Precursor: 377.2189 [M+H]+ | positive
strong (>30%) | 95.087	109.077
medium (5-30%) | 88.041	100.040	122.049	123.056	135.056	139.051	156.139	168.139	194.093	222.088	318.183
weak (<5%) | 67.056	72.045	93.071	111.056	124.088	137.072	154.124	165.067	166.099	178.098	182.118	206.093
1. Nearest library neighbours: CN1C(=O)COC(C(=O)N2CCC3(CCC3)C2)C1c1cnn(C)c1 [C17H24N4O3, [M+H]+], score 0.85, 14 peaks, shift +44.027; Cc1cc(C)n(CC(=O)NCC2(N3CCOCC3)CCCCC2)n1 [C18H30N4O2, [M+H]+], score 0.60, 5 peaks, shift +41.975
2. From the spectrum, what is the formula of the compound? C19H28N4O4
3. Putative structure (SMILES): CN1C(=O)COC(C(=O)N2CCOCC3(CCCC3)C2)C1c1cnn(C)c1
4. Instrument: Bruker timsTOF Pro 2
5. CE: 40 eV
6. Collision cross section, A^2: 191.5
